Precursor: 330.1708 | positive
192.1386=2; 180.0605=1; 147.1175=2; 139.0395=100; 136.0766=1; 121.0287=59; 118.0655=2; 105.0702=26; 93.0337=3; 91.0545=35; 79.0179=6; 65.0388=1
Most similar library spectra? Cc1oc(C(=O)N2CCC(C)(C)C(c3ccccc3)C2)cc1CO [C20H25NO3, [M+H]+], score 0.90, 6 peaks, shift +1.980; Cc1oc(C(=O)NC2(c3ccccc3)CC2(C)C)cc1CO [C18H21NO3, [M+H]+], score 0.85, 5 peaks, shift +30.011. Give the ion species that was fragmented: [M+H]+. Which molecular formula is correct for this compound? C19H23NO4. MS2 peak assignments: 139.0395 C7H7O3+, 121.0287 C7H5O2+, 93.0337 C6H5O+, 91.0545 C7H7+, 79.0179 C5H3O+. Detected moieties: carboxylic acid, amide, benzene ring, furan. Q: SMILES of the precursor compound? c1ccccc1C(C(=O)NCc1cc(C(=O)O)c(C)o1)C(C)CC. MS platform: Bruker timsTOF Pro 2. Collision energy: 40 eV. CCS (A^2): 183.2.
